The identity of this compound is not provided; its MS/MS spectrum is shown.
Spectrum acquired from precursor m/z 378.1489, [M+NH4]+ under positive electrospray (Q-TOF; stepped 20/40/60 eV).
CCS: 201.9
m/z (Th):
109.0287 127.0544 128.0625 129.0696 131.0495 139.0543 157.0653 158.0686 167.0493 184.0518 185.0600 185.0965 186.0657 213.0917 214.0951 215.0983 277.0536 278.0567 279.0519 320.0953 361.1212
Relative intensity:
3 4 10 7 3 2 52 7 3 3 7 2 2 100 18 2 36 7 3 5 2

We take [M+NH4]+, so the intact neutral weighs 378.1489 - 18.0338 = 360.1151 Da.
Got 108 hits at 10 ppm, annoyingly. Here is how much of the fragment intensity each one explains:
C17H18FN4O2P -0.2 ppm, 96%
C18H18ClFN4O -0.7 ppm, 97%
C16H14F2N6O2 +1.2 ppm, 96%
C18H20N2O4S +1.9 ppm, 96%
C11H15ClF2N10 +3.6 ppm, 93%
NOTE: C18H20N2O4S and C18H18ClFN4O tie on coverage -> reporting C18H20N2O4S (+1.9 ppm, RDBE 10)
Can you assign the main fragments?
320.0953 C16H18NO4S+, loss of C2H6N2
277.0536 C14H13O4S+, loss of C4H11N3
213.0917 C14H13O2+, loss of C4H11N3O2S
185.0600 C12H9O2+, loss of C6H15N3O2S
157.0653 C11H9O+, loss of C7H15N3O3S
Fragment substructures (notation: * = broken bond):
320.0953 *C(C)NS(=O)(=O)c1ccc(Oc2ccc(OCC)cc2)cc1
277.0536 *S(=O)(=O)c1ccc(Oc2ccc(OCC)cc2)cc1
213.0917 *c1ccc(Oc2ccc(OCC)cc2)cc1
185.0600 *Oc1ccc(Oc2ccc(*)cc2)cc1
Best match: N-(1-cyanopropan-2-yl)-4-(4-ethoxyphenoxy)benzene-1-sulfonamide (C18H20N2O4S), SMILES c1cc(Oc2ccc(OCC)cc2)ccc1S(=O)(=O)NC(C)CC#N
